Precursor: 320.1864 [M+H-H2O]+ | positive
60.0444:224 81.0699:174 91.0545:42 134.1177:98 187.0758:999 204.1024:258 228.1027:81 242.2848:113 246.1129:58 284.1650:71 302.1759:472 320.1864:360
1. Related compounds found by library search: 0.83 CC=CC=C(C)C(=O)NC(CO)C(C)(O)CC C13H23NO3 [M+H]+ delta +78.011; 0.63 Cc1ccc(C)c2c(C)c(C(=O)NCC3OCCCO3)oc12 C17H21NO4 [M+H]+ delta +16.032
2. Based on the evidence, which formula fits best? C18H27NO5
3. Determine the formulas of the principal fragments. 302.1759 C18H24NO3+, 204.1024 C12H14NO2+, 187.0758 C12H11O2+, 81.0699 C6H9+, 60.0444 C2H6NO+
4. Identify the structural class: Benzene and substituted derivatives
5. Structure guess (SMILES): C(O)C(CC(C)(C)O)NC(=O)CC(O)CC(=O)Cc1ccccc1
6. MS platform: Orbitrap ID-X
7. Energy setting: 20% (normalized)
